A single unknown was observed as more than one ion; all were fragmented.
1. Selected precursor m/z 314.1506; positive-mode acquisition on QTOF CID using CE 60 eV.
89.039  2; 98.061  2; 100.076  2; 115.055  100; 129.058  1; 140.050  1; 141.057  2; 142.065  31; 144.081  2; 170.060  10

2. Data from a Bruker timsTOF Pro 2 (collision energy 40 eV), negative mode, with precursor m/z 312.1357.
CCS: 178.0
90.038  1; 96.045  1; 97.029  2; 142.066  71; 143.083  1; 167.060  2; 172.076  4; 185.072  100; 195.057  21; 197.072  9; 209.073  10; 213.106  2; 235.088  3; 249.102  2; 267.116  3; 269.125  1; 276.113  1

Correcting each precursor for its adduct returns 313.1433 from 314.1506 as [M+H]+, 313.1430 from 312.1357 as [M-H]-.
What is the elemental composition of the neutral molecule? C17H19N3O3. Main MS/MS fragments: from the [M-H]- precursor, 209.073 C13H9N2O-, 197.072 C12H9N2O-, 195.057 C12H7N2O-, 185.072 C11H9N2O-, 142.066 C10H8N-. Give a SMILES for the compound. Cc1c(C(=O)N2CCC(O)(C(N)=O)CC2)cnc2ccccc12.
